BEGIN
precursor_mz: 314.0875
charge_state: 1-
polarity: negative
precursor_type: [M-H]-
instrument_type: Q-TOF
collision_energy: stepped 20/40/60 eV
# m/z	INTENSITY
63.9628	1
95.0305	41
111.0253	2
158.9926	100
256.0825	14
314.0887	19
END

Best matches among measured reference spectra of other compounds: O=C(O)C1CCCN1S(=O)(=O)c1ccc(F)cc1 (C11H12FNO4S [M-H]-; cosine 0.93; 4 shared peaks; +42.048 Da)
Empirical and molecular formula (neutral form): C14H18FNO4S
What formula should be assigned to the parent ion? C14H17FNO4S-
Enter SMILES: O=C(O)CN(C1CCCCC1)S(=O)(=O)c1ccc(F)cc1
